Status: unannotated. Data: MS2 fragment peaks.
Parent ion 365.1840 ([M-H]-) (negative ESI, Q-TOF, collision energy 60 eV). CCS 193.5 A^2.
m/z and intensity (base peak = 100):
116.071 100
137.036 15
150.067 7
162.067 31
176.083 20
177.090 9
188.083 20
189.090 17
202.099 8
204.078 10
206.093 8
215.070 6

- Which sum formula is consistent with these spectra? C17H26N4O5
- Propose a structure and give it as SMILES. CCCN(CC(=O)O)C(=O)CCc1c(C)nc(N2CCOCC2)[nH]c1=O
